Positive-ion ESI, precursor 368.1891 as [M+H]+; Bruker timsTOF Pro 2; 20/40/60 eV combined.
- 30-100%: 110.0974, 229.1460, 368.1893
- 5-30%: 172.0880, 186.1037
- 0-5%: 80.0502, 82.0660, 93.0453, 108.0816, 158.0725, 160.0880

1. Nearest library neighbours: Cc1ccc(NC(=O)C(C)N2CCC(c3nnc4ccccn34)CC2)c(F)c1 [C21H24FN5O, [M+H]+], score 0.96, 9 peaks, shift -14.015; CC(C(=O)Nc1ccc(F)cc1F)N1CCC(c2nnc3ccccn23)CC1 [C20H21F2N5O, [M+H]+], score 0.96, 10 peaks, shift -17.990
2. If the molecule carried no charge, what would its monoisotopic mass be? 367.1808
3. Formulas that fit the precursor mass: C20H22FN5O (+2.7 ppm), C17H26FN5OS (-6.5 ppm), C15H25N7O2S (+7.6 ppm), C14H26F5NO4 (+9.9 ppm); 47 CHNOPSFCl formulas within 10 ppm
4. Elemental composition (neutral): C20H22FN5O
5. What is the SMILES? CC(C(=O)Nc1cccc(F)c1)N1CCC(c2nnc3ccccn23)CC1
